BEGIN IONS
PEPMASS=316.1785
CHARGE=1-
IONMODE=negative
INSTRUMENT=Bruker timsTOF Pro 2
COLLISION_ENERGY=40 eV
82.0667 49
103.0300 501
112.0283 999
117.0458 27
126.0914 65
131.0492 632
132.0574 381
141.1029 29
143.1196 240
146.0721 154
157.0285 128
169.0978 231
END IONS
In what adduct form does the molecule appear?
[M-H]-
Uncharged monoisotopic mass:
317.1852
Precursor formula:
C16H22N5O2-
m/z 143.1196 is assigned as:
C7H15N2O-
What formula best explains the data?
C16H23N5O2
Q: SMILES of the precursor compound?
CNC(=O)C(CC(C)C)NC(=O)CN(C)c1ccc(C#N)cn1
